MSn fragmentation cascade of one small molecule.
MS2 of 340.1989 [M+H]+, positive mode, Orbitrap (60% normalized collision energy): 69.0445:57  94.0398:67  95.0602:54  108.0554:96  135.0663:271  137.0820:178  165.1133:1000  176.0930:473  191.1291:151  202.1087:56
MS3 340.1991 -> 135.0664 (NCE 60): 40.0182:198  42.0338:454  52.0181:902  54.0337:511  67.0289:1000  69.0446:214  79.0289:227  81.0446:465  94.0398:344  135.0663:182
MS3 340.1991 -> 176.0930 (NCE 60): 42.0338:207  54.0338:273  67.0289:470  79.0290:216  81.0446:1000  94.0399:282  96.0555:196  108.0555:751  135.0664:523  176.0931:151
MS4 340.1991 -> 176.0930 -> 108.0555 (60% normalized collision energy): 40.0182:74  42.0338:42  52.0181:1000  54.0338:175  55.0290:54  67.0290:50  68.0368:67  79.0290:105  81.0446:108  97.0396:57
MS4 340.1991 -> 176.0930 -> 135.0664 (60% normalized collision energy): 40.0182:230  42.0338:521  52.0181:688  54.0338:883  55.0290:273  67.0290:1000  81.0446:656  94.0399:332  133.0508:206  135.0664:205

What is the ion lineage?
C16H22N9+ -(C10H15N5)-> C6H7N4+
C16H22N9+ -(C8H12N4)-> C8H10N5+ -(C3H4N2)-> C5H6N3+
C16H22N9+ -(C8H12N4)-> C8H10N5+ -(C2H3N)-> C6H7N4+
Formula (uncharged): C16H21N9
Candidate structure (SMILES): C1CN(c2nccn3c(C)nnc23)CCN1c1nccc(NCC)n1
